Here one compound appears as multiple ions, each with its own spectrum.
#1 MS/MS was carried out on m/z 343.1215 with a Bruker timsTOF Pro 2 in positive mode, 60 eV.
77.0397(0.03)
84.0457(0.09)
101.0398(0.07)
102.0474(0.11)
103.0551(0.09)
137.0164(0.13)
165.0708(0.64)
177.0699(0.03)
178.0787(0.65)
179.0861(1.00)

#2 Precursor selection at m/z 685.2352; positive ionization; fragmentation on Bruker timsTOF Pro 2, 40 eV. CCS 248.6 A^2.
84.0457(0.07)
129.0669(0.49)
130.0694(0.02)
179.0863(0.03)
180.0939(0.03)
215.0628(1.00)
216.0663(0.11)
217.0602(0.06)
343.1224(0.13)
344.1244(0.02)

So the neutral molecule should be 342.1142 from 343.1215 as [M+H]+; 342.1140 from 685.2352 as [2M+H]+.
Q: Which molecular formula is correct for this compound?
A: C19H19ClN2O2
Q: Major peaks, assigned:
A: from the [M+H]+ precursor, 179.0861 C14H11+; 178.0787 C14H10+; 137.0164 C8H6Cl+; 103.0551 C8H7+; 102.0474 C8H6+
Q: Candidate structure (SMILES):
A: O=C1CCC(C(=O)NC(Cc2ccccc2Cl)c2ccccc2)N1
